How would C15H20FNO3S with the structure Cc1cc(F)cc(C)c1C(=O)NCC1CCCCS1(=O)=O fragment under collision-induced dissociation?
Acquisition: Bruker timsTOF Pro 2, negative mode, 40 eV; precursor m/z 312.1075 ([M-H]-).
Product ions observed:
* 133.032=100 C5H9O2S-
* 63.964=59 O2S-
* 166.068=18 C9H9FNO-
* 123.062=5 C8H8F-
* 148.057=3 C9H7FN-
